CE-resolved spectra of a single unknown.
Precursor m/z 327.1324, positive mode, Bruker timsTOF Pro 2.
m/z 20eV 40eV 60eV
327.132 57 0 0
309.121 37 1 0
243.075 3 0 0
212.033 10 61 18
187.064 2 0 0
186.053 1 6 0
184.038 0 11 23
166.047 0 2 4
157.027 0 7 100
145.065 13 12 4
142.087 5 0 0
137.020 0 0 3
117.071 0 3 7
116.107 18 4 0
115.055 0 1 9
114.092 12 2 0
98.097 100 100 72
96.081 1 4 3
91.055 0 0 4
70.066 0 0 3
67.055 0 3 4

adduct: [M+H]+
formula: C16H17F3N2O2
smiles: CN(C(=O)c1cc2ccc(C(F)(F)F)cc2[nH]1)C1CCCC1O
